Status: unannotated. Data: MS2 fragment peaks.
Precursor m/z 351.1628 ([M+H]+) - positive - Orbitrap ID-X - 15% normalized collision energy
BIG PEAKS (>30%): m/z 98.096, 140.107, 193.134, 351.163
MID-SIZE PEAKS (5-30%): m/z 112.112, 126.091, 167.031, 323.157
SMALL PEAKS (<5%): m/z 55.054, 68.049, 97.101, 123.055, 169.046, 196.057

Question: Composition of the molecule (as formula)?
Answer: C17H20F2N4O2
Question: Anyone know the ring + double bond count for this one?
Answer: 9
Question: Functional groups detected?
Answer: amide; benzene ring; piperidine; aryl fluoride
Question: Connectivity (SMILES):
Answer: C1CCCC(C)N1C(=O)Cn1cc(COc2cc(F)cc(F)c2)nn1
